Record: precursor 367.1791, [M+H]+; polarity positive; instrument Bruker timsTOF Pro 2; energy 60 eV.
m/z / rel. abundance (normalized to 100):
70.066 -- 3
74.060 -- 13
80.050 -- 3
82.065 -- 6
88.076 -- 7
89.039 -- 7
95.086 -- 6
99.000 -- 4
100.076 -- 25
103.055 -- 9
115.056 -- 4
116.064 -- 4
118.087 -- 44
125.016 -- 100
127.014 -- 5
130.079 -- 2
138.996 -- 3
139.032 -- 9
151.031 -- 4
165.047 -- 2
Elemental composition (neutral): C19H27ClN2O3. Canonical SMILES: O=C(NCC1(c2cccc(Cl)c2)CCCCC1)N1CCOC(CO)C1.
